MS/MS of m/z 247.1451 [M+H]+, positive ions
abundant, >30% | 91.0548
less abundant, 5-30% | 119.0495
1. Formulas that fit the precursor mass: C11H19FN2O3 (-0.6 ppm), C13H23ClO2 (-3.4 ppm), C14H18N2O2 (+4.0 ppm), C11H22N2O2S (-9.7 ppm); 8 CHNOPSFCl formulas within 10 ppm
2. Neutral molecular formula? C14H18N2O2
3. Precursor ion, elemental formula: C14H19N2O2+
4. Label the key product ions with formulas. 119.0495 C8H7O+; 91.0548 C7H7+
5. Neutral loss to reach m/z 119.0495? C6H12N2O
6. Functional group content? amide; primary amine; benzene ring; piperidine
7. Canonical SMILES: NC1CCN(C(=O)C2Cc3ccccc3O2)CC1
8. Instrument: Bruker timsTOF Pro 2
9. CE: 60 eV
10. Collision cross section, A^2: 155.9
